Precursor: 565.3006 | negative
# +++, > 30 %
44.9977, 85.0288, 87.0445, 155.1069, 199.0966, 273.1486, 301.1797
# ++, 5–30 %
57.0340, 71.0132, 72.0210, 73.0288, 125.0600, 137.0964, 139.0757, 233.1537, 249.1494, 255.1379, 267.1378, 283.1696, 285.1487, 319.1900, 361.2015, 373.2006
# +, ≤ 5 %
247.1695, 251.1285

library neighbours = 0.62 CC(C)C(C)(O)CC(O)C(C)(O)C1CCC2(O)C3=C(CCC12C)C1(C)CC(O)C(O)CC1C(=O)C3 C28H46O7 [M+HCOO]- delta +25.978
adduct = [M+HCOO]-
formula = C29H44O8
np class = Terpenoids > Steroids > Ecdysteroids
smiles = CC1OC(=O)C(C)C1CC(O)C(C)(O)C1CCC2(O)C3=CC(=O)C4CC(O)C(O)CC4(C)C3CCC12C
name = Cyasterone
instrument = Orbitrap ID-X
collision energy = NCE 60
